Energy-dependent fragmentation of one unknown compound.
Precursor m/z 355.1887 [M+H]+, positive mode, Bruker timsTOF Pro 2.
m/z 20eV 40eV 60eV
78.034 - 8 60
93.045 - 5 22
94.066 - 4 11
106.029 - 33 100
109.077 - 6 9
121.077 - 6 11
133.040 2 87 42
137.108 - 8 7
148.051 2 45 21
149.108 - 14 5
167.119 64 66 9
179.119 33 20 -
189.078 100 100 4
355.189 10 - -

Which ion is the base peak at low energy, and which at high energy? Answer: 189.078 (C9H9N4O+) and 106.029 (C6H4NO+), respectively.
{"fragments": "189.078 C9H9N4O+; 179.119 C10H15N2O+; 167.119 C9H15N2O+; 149.108 C9H13N2+; 148.051 C7H6N3O+; 133.040 C7H5N2O+; 121.077 C7H9N2+; 106.029 C6H4NO+", "formula": "C18H22N6O2", "smiles": "C1(c2cnn(CC)c2)OCCC1CNc1ncccc1-c1nc(C)no1", "name": "N-{[(2S,3R)-2-(1-ethyl-1H-pyrazol-4-yl)oxolan-3-yl]methyl}-3-(3-methyl-1,2,4-oxadiazol-5-yl)pyridin-2-amine"}
